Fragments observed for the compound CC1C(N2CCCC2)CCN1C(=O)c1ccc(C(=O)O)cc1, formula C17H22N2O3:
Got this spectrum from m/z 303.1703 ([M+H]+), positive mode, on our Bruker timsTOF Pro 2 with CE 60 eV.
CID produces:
65.039 (3, C5H5+), 70.066 (3, C4H8N+), 75.024 (7, C6H3+), 84.081 (3, C5H10N+), 93.034 (18, C6H5O+), 98.097 (2, C6H12N+), 103.018 (8, C7H3O+), 121.029 (100, C7H5O2+), 138.128 (7, C9H16N+), 139.039 (3), 149.026 (97)
